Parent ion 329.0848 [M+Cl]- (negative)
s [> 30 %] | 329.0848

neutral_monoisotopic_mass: 294.1150
Formulas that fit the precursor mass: C11H12F2N8 (+0.3 ppm), C13H18N4O2S (+1.2 ppm), C11H23N2O3PS (-4.4 ppm); 16 CHNOPSFCl formulas within 5 ppm
Empirical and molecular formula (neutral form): C13H18N4O2S
PRECURSOR_FORMULA: C13H18ClN4O2S-
Which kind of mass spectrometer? Orbitrap ID-X
CE: NCE 15%
